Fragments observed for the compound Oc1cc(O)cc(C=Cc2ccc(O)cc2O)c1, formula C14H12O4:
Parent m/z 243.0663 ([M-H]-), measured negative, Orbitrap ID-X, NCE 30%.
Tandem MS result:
m=157.066 i=25, m=159.045 i=25, m=175.076 i=100
m=181.066 i=15, m=199.076 i=74, m=201.056 i=27
m=225.056 i=51, m=243.066 i=53
